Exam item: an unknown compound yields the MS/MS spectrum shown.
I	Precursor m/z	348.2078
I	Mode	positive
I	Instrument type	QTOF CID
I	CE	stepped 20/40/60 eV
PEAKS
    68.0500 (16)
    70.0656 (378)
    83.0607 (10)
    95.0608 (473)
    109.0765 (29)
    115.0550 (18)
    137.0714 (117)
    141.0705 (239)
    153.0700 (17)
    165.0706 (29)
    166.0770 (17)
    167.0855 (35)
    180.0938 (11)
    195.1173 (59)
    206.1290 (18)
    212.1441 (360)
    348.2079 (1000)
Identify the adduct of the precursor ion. [M+H]+. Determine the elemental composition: C22H25N3O. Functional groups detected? amide; benzene ring; pyrrolidine; pyrazole. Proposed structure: Cn1cc(CCC(=O)N2CCCC2Cc2ccc3ccccc3c2)cn1.
